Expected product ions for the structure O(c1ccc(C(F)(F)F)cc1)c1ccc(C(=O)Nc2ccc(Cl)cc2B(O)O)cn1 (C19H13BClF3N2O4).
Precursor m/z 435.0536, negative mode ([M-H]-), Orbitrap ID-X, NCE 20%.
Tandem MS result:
{417.0416, 100%}
{435.0520, 83%}
{282.0367, 6%}
